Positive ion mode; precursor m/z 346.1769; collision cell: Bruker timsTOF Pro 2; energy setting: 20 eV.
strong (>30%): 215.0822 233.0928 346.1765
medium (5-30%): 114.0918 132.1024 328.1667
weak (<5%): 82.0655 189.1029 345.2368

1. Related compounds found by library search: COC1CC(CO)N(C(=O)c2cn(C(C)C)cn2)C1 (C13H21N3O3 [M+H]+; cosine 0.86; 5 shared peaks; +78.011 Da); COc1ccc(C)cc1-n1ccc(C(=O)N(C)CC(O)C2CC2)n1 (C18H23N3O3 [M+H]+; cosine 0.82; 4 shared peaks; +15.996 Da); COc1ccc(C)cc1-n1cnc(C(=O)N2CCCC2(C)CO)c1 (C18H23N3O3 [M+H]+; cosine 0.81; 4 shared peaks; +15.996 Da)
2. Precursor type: [M+H]+
3. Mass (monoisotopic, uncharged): 345.1689
4. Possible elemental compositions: C12H29Cl2N5O2 (-0.6 ppm), C18H23N3O4 (+2.2 ppm), C16H28FN3S2 (-3.6 ppm), C9H22F3N9S (+7.3 ppm); 47 CHNOPSFCl formulas within 10 ppm
5. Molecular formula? C18H23N3O4
6. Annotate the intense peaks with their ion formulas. 328.1667 C18H22N3O3+; 215.0822 C12H11N2O2+; 132.1024 C6H14NO2+; 114.0918 C6H12NO+
7. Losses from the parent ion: H2O (water) to 328.1667
8. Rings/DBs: 9
9. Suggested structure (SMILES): COc1cccc(-c2nc(C(=O)N3CC(OC)CC3CO)c(C)[nH]2)c1
